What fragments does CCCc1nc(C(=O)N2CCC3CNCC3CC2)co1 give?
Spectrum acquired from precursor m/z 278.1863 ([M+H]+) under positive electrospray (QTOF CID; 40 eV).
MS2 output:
80.050 / 3 [C5H6N+]
82.066 / 7 [C5H8N+]
95.086 / 4 [C7H11+]
96.082 / 4 [C6H10N+]
108.081 / 3 [C7H10N+]
110.060 / 25 [C6H8NO+]
110.097 / 4 [C7H12N+]
112.112 / 3 [C7H14N+]
122.097 / 5 [C8H12N+]
124.112 / 12 [C8H14N+]
138.055 / 100 [C7H8NO2+]
139.123 / 8 [C8H15N2+]
140.071 / 7 [C7H10NO2+]
156.066 / 4
167.082 / 4 [C8H11N2O2+]
167.118 / 5 [C9H15N2O+]
260.176 / 3 [C15H22N3O+]
278.187 / 6 [C15H24N3O2+]
